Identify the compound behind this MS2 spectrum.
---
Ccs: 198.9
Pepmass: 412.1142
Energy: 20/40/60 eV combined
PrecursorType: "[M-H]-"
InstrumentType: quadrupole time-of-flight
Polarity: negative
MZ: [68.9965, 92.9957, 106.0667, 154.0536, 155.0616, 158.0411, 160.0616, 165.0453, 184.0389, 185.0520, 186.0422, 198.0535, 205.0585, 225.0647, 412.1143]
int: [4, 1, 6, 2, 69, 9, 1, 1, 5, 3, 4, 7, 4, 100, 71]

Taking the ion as [M-H]-, the neutral mass is 412.1142 + 1.0073 = 413.1215 Da.
We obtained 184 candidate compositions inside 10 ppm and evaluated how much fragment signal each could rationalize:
C14H20N7O6P +0.5 ppm, 100%
C19H14F3N7O +0.7 ppm, 100%
C13H16FN9O6 +1.7 ppm, 100%
C20H19N3O7 -2.0 ppm, 100%
Coverage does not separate C19H14F3N7O from C20H19N3O7; the formula is C19H14F3N7O (+0.7 ppm, RDBE 15).
Given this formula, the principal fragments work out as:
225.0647 C11H8F3N2-, loss of C8H5N5O
205.0585 C11H7F2N2-, loss of C8H6FN5O
186.0422 C8H4N5O-, loss of C11H9F3N2
155.0616 C10H7N2-, loss of C9H6F3N5O
68.9965 CF3-, loss of C18H13N7O
Structural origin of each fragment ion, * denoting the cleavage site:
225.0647 *c1cnn(-c2ccccc2C)c1C(F)(F)F
186.0422 *C(=O)Nc1ccc(-n2nccn2)nc1
155.0616 *c1cnn(-c2ccccc2C)c1*
68.9965 *C(F)(F)F
Spectrum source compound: Cc1ccccc1-n1ncc(C(=O)Nc2ccc(-n3nccn3)nc2)c1C(F)(F)F, C19H14F3N7O.
